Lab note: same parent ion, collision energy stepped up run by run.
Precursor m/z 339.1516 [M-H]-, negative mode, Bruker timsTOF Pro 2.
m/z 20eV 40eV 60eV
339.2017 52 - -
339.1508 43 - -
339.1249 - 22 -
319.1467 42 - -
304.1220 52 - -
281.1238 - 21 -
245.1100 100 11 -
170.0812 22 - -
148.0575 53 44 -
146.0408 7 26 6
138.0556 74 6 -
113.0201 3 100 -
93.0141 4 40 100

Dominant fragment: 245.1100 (C14H14FN2O-) at low energy, 93.0141 (C6H2F-) at high energy.
Q: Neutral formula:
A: C17H22F2N2O3
Q: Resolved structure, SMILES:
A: COCC(=O)NC(C(=O)NC1CC1c1c(F)cccc1F)C(C)C
